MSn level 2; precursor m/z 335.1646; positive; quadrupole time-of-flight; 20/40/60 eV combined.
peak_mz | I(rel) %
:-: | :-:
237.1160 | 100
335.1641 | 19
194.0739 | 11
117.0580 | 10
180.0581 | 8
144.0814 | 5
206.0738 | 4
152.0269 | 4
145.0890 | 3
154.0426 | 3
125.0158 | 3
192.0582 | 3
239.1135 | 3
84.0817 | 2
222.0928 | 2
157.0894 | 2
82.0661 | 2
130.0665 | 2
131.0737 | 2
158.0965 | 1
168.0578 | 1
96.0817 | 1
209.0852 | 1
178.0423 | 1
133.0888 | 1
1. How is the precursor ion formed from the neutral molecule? [M+H]+
2. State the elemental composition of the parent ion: C17H24ClN4O+
3. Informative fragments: 125.0158 = chlorobenzyl
4. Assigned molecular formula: C17H23ClN4O
5. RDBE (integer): 8
6. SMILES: Cc1c(Cl)cccc1N1CCCN(Cc2nnc(CC)o2)CC1
